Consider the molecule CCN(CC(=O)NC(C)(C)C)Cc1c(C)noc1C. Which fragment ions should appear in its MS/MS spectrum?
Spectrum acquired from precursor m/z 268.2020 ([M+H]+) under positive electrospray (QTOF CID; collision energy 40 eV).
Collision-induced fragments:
S [above 30% of base peak]: 110.060 [C6H8NO+]
M [5-30%]: 68.050 [C4H6N+] 103.087 [C4H11N2O+] 159.150 [C8H19N2O+]
W [below 5%]: 101.071 [C4H9N2O+]
